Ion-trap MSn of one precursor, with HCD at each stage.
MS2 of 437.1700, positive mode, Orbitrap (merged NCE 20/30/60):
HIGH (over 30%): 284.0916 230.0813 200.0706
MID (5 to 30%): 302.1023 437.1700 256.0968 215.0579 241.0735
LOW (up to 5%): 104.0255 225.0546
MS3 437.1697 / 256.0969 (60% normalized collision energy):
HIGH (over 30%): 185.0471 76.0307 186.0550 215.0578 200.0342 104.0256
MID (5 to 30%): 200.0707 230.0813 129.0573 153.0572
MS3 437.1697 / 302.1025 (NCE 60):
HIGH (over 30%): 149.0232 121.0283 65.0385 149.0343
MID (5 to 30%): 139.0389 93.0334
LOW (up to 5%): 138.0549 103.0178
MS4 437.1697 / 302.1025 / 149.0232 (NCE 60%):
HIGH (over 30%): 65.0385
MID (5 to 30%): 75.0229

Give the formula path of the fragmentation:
C24H25N2O6+, minus C9H11NO3 gives C15H14NO3+
- Ion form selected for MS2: [M+H]+
- Which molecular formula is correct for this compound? C24H24N2O6
- Best-matching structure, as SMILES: COc1ccc(NC(=O)c2cccc(C(=O)Nc3ccc(OC)cc3OC)c2)c(OC)c1
